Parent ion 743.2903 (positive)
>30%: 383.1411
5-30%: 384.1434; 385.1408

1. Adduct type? [2M+Na]+
2. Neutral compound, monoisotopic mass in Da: 360.1508
3. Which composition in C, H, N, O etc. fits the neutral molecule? C19H24N2O3S
4. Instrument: Bruker timsTOF Pro 2
5. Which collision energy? 20 eV
6. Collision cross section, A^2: 273.6
